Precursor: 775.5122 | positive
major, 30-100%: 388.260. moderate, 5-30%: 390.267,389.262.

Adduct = [2M+H]+
Formula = C22H33N3O3
Fragments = 388.260 C22H34N3O3+
Instrument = Bruker timsTOF Pro 2
Collision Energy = 20 eV
Ccs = 280.6
